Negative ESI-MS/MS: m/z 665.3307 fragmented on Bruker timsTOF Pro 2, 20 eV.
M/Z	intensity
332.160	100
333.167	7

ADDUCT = [2M-H]-
FORMULA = C17H23N3O4
PRECURSOR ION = C34H45N6O8-
RDBE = 8
